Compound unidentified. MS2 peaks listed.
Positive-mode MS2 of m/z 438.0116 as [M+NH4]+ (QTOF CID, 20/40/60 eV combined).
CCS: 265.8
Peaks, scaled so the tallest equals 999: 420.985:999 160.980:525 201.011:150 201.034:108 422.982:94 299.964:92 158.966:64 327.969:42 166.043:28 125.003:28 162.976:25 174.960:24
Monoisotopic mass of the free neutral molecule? 419.9772
Formula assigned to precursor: C15H18Cl2N3O4S2+
Can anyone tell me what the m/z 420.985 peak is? C15H15Cl2N2O4S2+
What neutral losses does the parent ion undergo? H3N (ammonia from the adduct) to 420.985
So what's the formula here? C15H14Cl2N2O4S2
Substructure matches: aniline nitrogen, sulfonamide, benzene ring, aryl chloride
Compound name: N1-cyclopropyl-N3-(2,5-dichlorophenyl)benzene-1,3-disulfonamide
SMILES: S(=O)(=O)(Nc1cc(Cl)ccc1Cl)c1cccc(S(=O)(=O)NC2CC2)c1
